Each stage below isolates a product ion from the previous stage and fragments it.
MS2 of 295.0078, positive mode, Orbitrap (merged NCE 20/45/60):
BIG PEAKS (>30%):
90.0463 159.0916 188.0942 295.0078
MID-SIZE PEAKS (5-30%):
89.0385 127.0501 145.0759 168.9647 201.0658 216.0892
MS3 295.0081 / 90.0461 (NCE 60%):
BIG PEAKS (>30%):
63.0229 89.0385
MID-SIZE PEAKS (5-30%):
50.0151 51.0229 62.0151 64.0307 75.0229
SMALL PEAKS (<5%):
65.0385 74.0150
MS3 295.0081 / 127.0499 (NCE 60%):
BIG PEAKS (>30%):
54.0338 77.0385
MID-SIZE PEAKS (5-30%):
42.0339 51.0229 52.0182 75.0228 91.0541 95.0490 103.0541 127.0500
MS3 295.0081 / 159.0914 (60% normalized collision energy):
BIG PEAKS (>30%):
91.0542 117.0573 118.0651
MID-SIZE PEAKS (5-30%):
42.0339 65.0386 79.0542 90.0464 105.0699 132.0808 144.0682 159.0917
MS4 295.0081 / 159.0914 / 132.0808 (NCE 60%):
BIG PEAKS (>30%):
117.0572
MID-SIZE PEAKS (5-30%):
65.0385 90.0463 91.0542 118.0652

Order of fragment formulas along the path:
C12H12BrN2O2+, minus C5H6BrN2O2 gives C7H6+
C12H12BrN2O2+, minus C7H5Br gives C5H7N2O2+
C12H12BrN2O2+, minus C2HBrO2 gives C10H11N2+, minus CHN gives C9H10N+
1. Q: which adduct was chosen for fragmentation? [M+H]+
2. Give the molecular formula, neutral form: C12H11BrN2O2
3. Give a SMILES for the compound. Cc1cc(Oc2nccn(C)c2=O)ccc1Br
